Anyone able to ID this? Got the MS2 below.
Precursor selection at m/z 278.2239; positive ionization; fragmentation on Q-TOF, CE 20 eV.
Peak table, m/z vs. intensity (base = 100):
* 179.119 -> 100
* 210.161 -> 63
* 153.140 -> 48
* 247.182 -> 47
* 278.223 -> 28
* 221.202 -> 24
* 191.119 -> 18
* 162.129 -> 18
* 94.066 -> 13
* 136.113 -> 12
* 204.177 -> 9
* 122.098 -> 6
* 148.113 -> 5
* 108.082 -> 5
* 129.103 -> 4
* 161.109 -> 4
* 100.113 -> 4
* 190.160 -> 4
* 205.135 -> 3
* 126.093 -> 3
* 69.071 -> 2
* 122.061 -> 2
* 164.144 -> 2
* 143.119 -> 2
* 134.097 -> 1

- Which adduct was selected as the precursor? [M+H]+
- Peak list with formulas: 247.182 C15H23N2O+; 210.161 C11H20N3O+; 191.119 C11H15N2O+; 179.119 C10H15N2O+; 153.140 C9H17N2+
- MolecularFormula: C16H27N3O
- Substructures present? urea
- Can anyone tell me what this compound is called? 3-(1-cyclopropylethyl)-3-methyl-1-[4-(1-methyl-1H-pyrrol-2-yl)butan-2-yl]urea
- Write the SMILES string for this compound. CC(CCc1cccn1C)NC(=O)N(C)C(C)C1CC1
